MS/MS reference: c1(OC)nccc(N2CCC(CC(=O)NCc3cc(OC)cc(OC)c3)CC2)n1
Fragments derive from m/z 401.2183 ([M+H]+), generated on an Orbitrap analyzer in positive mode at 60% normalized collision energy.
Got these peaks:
Ion m/z  I(rel)
91.054  0.076
98.096  0.090
138.066  0.081
151.075  1.000
152.082  0.097
190.097  0.457
232.088  0.080
234.124  0.105
